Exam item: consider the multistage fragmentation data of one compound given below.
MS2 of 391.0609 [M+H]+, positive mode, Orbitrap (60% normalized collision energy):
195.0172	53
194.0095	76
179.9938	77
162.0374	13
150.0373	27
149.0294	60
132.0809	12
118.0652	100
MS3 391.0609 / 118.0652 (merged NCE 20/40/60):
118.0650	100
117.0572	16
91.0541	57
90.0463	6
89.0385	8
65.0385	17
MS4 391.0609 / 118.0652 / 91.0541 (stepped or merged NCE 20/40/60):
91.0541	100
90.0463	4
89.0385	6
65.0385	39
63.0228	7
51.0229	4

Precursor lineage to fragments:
C18H19N2O2S3+, minus C10H11NO2S3 gives C8H8N+, minus CHN gives C7H7+
Give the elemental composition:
C18H18N2O2S3
Best-matching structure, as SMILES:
Cc1csc(-c2cc(S(=O)(=O)N3c4ccccc4CC3C)c(C)s2)n1
